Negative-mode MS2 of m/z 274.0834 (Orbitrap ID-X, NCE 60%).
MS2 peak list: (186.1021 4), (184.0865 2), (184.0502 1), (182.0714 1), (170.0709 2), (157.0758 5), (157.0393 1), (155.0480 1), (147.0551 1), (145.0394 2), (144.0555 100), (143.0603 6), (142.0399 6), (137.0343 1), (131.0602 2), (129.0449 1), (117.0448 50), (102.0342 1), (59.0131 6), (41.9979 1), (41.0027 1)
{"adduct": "[M-H]-", "neutral_mass": "275.0906", "formula": "C13H13N3O4", "rdbe": "9", "groups": "carboxylic acid; aniline nitrogen; benzene ring; pyrimidine", "smiles": "O=C(O)CCC(Nc1ncnc2ccccc12)C(=O)O"}
